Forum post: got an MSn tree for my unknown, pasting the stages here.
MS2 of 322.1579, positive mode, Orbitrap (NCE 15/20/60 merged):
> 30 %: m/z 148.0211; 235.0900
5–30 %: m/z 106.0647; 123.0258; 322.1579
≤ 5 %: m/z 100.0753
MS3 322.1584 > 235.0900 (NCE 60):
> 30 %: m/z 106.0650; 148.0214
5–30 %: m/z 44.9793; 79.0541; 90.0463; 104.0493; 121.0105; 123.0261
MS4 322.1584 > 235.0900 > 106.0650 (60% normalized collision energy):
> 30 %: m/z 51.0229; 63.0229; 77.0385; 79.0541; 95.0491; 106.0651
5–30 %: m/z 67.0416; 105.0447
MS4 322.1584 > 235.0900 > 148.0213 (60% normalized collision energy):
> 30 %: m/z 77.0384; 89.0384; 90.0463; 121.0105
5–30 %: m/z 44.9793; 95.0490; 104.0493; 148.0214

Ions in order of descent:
C16H24N3O2S+ -(C4H9NO)-> C12H15N2OS+ -(C5H7NOS)-> C7H8N+
C16H24N3O2S+ -(C4H9NO)-> C12H15N2OS+ -(C4H9NO)-> C8H6NS+
adduct	[M+H]+
formula	C16H23N3O2S
smiles	CCCC(=O)NC(=S)Nc1ccc(CN2CCOCC2)cc1
name	N-{[4-(morpholin-4-ylmethyl)phenyl]carbamothioyl}butanamide
